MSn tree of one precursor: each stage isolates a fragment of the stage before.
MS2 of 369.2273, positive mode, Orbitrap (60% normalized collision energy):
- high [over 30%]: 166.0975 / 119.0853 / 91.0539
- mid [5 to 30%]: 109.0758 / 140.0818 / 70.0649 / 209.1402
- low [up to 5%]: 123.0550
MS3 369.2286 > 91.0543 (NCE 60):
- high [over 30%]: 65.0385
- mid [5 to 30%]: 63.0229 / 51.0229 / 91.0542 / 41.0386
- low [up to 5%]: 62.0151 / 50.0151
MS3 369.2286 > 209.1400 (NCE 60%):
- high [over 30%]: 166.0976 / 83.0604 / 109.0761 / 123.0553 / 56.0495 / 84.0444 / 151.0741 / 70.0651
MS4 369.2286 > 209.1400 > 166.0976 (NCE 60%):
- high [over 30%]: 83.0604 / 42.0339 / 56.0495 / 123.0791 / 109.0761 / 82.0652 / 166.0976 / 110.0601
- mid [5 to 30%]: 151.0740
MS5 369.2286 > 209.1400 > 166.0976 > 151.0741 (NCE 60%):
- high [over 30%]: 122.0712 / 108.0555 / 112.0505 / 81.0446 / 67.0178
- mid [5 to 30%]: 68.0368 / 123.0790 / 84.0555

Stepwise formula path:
C21H29N4O2+ -(C11H12O)-> C10H17N4O+ -(C2H5N)-> C8H12N3O+ -(CH3)-> C7H9N3O+
Adduct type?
[M+H]+
Formula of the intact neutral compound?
C21H28N4O2
Structure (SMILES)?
COc1cc(C)nc(N2CCN(C(=O)CC(C)(C)c3ccccc3)CC2)n1
